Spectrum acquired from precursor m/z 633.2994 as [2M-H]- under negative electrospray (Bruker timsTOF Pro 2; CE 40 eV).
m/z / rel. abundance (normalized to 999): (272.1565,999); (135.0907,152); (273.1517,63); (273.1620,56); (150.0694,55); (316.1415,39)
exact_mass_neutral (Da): 317.1540. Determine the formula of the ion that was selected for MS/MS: C34H39F2N6O4-. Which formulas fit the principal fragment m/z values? 272.1565 C16H19FN3-. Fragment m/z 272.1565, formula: C16H19FN3-. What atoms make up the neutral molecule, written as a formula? C17H20FN3O2. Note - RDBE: 9. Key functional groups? carboxylic acid, tertiary amine, benzene ring, piperidine, pyrazole, aryl fluoride. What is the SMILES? Cn1nccc1C1CCN(C(C(=O)O)c2ccc(F)cc2)CC1.
